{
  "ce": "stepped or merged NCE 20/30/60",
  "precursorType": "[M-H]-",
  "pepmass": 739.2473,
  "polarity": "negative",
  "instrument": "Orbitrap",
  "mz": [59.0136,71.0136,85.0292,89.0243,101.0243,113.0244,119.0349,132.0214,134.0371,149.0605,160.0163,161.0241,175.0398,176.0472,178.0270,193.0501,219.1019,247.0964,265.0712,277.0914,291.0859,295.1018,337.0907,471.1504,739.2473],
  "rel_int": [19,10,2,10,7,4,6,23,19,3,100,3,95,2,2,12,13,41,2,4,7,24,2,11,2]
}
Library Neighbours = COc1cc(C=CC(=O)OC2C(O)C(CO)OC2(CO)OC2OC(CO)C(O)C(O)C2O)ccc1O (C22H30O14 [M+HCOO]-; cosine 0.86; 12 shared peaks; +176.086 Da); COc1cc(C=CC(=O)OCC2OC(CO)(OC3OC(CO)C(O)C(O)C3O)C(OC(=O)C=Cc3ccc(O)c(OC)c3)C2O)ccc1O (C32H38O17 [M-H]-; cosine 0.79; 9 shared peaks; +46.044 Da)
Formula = C34H44O18
Precursor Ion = C34H43O18-
Fragments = 247.0964 C14H15O4-, 175.0398 C10H7O3-, 160.0163 C9H4O3-
Class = Organooxygen compounds / Carbohydrates and carbohydrate conjugates
Groups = ester, phenol, alcohol, methoxy, glycoside, benzene ring
Smiles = COc1cc(C=CC(=O)OC(C)(C)C(OC2OC(CO)C(O)C(O)C2O)C(=O)OCc2ccc(OC3OC(CO)C(O)C(O)C3O)cc2)ccc1O
